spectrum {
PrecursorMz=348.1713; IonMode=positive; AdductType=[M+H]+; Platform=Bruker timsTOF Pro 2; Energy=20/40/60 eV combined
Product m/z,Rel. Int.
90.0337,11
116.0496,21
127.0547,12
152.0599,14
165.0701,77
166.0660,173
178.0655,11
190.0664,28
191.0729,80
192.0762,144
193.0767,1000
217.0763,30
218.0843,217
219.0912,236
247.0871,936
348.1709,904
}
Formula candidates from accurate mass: C12H23FN7O2P (+1.5 ppm), C21H21N3O2 (+1.9 ppm), C11H19F2N9O2 (+3.0 ppm), C13H28ClF2N3OS (+8.8 ppm), C11H25N9S2 (-9.8 ppm); 52 CHNOPSFCl formulas within 10 ppm
What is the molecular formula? C21H21N3O2
Degree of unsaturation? 13
Detected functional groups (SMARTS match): amide, benzene ring, morpholine, pyrazole
SMILES: CC1COCCN1C(=O)c1cccc(-n2nccc2-c2ccccc2)c1
